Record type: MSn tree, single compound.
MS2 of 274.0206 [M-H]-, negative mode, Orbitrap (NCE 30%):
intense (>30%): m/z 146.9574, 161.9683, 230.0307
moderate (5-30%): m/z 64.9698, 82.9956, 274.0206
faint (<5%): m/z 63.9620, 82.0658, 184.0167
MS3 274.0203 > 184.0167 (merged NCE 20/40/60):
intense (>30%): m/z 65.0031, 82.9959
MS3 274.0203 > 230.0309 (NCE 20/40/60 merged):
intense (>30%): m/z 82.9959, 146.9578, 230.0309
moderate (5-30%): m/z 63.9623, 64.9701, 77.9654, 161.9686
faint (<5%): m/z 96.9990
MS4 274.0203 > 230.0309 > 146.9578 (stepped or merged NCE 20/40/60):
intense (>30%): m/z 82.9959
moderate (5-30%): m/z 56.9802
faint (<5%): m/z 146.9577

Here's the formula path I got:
C10H12NO4S2- -(CO2)-> C9H12NO2S2- -(C5H9N)-> C4H3O2S2-
formula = C10H13NO4S2
smiles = O=C(O)C1CCN(S(=O)(=O)c2cccs2)CC1
